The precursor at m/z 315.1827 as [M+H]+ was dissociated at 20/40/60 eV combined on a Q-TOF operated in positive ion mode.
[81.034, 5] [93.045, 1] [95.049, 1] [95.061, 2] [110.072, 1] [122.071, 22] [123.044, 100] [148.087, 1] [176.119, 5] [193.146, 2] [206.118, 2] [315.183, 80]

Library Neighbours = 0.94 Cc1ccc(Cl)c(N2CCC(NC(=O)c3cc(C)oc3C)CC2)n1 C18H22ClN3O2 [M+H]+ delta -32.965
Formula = C17H22N4O2
Fragments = 123.044 C7H7O2+, 122.071 C6H8N3+, 81.034 C5H5O+
Smiles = c1(C)cncnc1N1CCC(NC(=O)c2cc(C)oc2C)CC1
